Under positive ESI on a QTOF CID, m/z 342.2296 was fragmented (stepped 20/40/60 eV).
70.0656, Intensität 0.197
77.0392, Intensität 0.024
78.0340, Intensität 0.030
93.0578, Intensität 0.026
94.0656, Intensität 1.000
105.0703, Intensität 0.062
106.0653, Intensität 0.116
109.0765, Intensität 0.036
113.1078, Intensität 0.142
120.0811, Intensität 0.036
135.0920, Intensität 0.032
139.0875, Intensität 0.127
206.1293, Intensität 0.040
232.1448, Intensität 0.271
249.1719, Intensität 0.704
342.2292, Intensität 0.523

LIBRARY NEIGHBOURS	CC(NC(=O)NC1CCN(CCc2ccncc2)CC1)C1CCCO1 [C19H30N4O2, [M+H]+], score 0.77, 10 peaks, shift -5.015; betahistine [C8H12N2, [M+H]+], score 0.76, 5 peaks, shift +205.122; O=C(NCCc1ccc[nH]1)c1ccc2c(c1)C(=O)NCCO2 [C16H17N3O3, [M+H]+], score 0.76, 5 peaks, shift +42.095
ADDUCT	[M+H]+
NEUTRAL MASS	341.2216
CANDIDATE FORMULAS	C16H28FN5O2 (-1.1 ppm), C19H27N5O (+2.2 ppm), C19H35NS2 (+3.6 ppm), C11H31N7O3S (+4.1 ppm), C13H29F2N5O3 (-4.5 ppm); 17 CHNOPSFCl formulas within 10 ppm
FORMULA	C19H27N5O
FRAGMENTS	249.1719 C13H21N4O+; 232.1448 C13H18N3O+; 206.1293 C11H16N3O+; 139.0875 C7H11N2O+; 113.1078 C6H13N2+; 106.0653 C7H8N+; 94.0656 C6H8N+; 70.0656 C4H8N+
SMILES	Cn1ccc(CNC(=O)NC2CCN(CCc3ccncc3)CC2)c1
